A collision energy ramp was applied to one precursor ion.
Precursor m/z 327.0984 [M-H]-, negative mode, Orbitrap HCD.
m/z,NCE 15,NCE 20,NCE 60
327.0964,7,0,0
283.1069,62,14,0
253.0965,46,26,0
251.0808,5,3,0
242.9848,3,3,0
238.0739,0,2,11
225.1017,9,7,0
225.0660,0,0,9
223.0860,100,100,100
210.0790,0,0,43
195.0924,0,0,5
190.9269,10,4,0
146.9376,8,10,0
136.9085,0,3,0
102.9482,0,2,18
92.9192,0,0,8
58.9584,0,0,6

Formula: C17H16N2O5
Smiles: COc1cc2nc(O)c3c(C)nc(C)c(C(=O)O)c3c2cc1OC
Name: 8,9-dimethoxy-2,4-dimethyl-5-oxo-5,6-dihydrobenzo[c][2,7]naphthyridine-1-carboxylic acid
